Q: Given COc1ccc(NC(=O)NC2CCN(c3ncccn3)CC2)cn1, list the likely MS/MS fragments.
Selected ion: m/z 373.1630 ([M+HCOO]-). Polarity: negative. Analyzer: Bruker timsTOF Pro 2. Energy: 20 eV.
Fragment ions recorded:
327.1585 (100, C16H19N6O2-), 123.0565 (50, C6H7N2O-), 108.0335 (10)
